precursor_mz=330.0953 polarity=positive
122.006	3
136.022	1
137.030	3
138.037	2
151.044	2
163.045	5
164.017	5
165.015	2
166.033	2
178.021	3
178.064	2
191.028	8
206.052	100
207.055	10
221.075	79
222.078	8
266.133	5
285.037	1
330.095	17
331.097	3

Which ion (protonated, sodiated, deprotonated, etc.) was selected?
[M+H]+
Top-ranked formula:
C13H19N3O3S2
Fragment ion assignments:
221.075 C11H13N2OS+; 206.052 C10H10N2OS+; 191.028 C9H7N2OS+
Groups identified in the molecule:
sulfonamide; thiophene; pyrimidine
Any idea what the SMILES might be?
CN(C)S(=O)(=O)Cc1nc2sc(C(C)(C)C)cc2c(=O)[nH]1
Assigned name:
1-{6-tert-butyl-4-oxo-3H,4H-thieno[2,3-d]pyrimidin-2-yl}-N,N-dimethylmethanesulfonamide
MS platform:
Bruker timsTOF Pro 2
CE:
20/40/60 eV combined
